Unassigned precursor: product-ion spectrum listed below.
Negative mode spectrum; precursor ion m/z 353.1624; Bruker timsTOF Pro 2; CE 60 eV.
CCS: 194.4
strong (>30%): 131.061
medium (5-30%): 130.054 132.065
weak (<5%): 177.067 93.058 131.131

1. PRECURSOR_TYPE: [M-H]-
2. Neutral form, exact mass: 354.1692
3. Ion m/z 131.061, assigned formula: C8H7N2-
4. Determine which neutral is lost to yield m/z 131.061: C11H14N2O3
5. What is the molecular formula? C19H22N4O3
6. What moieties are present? ester; amide; methoxy; benzene ring; imidazole
7. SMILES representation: COC(=O)c1c(C)[nH]c(C(=O)NCCn2c(C)nc3ccccc32)c1C
